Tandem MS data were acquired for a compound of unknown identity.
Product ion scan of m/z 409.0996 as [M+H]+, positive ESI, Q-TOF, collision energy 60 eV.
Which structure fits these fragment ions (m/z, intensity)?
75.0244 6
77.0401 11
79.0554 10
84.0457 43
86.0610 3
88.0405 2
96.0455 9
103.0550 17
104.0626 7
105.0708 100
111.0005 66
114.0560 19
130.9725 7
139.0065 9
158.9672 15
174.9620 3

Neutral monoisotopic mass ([M+H]+): 409.0996 - 1.0073 = 408.0923 Da
formula_candidates=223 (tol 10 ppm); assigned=C19H21ClN2O4S; error=+3.1 ppm; rdbe=10
How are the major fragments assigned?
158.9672 C6H4ClOS+, loss of C13H18N2O3
114.0560 C5H8NO2+, loss of C14H14ClNO2S
105.0708 C8H9+, loss of C11H13ClN2O4S
103.0550 C8H7+, loss of C11H15ClN2O4S
84.0457 C4H6NO+, loss of C15H16ClNO3S
Bond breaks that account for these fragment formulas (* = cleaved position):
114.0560 *C(=O)C1CN(*)CCO1
105.0708 *CCc1ccccc1
103.0550 *CCc1ccccc1
84.0457 *C1CN(*)CCO1
So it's O=C(NCCc1ccccc1)C1CN(S(=O)(=O)c2ccccc2Cl)CCO1, which fits C19H21ClN2O4S.
